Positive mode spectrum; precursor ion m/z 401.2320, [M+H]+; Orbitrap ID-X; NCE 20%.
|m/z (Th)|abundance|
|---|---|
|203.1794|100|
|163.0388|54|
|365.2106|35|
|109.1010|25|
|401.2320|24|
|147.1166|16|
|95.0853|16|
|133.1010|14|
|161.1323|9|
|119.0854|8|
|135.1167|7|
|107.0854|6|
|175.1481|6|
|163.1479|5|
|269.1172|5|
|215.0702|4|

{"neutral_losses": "H4O2 (two waters) to 365.2106", "formula": "C24H32O5", "rdbe": "9", "class": "Phenylpropanoids and polyketides > Coumarins and derivatives", "np_class": "Shikimates and Phenylpropanoids > Coumarins > Simple coumarins", "smiles": "CC1(O)CCC2C(C)(C)C(O)CCC2(C)C1COc1ccc2ccc(=O)oc2c1", "name": "7-[(2,6-dihydroxy-2,5,5,8a-tetramethyl-3,4,4a,6,7,8-hexahydro-1H-naphthalen-1-yl)methoxy]chromen-2-one", "main_genus": "Ferula"}
